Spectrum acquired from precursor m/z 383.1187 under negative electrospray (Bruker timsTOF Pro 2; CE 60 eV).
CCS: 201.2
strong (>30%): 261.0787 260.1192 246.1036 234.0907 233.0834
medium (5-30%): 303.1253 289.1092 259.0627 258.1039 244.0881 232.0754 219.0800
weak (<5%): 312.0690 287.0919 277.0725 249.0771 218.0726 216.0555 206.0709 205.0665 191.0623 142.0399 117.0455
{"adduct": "[M-H]-", "formula": "C19H20N4O3S", "name": "N-{4-[(6-methanesulfonylquinazolin-4-yl)amino]phenyl}-2-methylpropanamide", "smiles": "CC(C)C(=O)Nc1ccc(Nc2ncnc3ccc(S(C)(=O)=O)cc23)cc1"}
